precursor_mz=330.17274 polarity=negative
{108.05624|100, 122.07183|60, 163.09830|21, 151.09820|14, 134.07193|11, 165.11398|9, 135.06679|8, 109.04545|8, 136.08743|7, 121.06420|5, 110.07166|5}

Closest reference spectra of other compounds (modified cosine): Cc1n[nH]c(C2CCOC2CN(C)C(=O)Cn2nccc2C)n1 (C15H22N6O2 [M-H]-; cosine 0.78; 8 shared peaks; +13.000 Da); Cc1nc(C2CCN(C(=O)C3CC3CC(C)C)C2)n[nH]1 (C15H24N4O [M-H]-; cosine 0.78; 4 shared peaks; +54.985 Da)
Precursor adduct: [M-H]-
Best-fit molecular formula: C17H22FN5O
What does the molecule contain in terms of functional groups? amide, tertiary amine, benzene ring, pyrrolidine, aryl fluoride
Give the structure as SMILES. Cc1nc(C2CCN(CC(=O)NCc3ccc(C)c(F)c3)C2)n[nH]1
Instrument: Orbitrap ID-X
Which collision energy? NCE 60
